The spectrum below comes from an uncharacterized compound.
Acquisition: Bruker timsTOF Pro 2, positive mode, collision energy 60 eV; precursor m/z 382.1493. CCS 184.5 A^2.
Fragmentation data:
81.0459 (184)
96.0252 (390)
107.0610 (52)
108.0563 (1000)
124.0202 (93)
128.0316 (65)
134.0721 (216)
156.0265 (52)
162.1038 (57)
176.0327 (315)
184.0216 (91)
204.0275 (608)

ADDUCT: [M+H]+
FORMULA: C17H18F3N5O2
SMILES: O=C(NC1CCN(c2cccnn2)CC1)c1cccnc1OCC(F)(F)F
